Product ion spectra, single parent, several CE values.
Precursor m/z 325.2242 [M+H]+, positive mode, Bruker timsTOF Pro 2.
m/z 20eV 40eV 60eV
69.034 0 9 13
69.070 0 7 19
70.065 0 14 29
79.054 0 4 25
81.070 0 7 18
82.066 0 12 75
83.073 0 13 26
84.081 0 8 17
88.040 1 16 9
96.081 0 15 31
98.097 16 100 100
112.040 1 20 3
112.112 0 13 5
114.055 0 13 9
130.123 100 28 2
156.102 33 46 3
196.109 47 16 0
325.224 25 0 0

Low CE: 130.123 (C7H16NO+) most intense. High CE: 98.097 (C6H12N+) most intense.
- Major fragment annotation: 196.109 C9H14N3O2+; 156.102 C8H14NO2+; 130.123 C7H16NO+; 114.055 C5H8NO2+; 112.112 C7H14N+; 112.040 C5H6NO2+; 98.097 C6H12N+; 96.081 C6H10N+
- Which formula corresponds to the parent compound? C16H28N4O3
- Structure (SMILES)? COC1CN(C(=O)NCCCc2nc(C(C)C)no2)CCC1C
- Which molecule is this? 3-methoxy-4-methyl-N-{3-[3-(propan-2-yl)-1,2,4-oxadiazol-5-yl]propyl}piperidine-1-carboxamide
